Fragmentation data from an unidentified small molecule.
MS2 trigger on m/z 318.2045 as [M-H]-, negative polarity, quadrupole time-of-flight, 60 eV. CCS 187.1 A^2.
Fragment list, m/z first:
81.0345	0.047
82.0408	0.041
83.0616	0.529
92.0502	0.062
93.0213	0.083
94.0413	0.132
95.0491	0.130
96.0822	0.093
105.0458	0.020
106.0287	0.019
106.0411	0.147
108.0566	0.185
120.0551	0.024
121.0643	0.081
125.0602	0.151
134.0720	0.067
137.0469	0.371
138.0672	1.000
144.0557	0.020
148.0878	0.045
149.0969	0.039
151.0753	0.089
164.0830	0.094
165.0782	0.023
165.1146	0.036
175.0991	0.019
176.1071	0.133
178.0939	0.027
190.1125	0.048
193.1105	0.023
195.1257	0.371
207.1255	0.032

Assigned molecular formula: C15H25N7O. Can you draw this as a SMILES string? CC(C)n1ncnc1CN1CCCCC1c1nc(COC)n[nH]1.
